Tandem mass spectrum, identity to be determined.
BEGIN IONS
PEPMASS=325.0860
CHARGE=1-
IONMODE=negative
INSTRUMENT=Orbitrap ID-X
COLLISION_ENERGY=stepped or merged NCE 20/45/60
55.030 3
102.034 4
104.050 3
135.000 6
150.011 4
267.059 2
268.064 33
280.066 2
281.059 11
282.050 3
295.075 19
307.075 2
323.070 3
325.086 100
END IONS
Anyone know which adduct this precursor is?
[M-H]-
Which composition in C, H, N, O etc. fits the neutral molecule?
C17H15ClN4O
Write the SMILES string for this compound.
OCCNc1nc(-c2ccccc2)nnc1-c1ccc(Cl)cc1
